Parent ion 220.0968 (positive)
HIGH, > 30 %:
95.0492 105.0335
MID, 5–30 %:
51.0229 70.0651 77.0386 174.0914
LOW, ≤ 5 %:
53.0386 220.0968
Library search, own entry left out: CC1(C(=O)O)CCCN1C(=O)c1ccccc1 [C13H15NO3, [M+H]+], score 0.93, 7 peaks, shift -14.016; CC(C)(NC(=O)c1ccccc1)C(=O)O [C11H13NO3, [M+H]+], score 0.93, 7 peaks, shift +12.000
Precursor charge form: [M+H]+
Formula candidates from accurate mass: C12H13NO3 (-0.1 ppm), C10H15F2NS (+0.9 ppm), C7H14ClN5O (+3.8 ppm), C6H14N5O2P (+4.6 ppm)
What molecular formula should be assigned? C12H13NO3
Neutral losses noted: CH2O2 (formic acid (or H2O + CO)) to 174.0914
Any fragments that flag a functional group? 105.0335 = benzoyl; 77.0386 = phenyl; 70.0651 = pyrrolinium (proline/pyrrolidine immonium)
Predicted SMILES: O=C(O)C1CCCN1C(=O)c1ccccc1
Instrument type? Orbitrap ID-X, MSn scans merged into one pseudo-MS2
CE: stepped or merged NCE 20/30/40/60
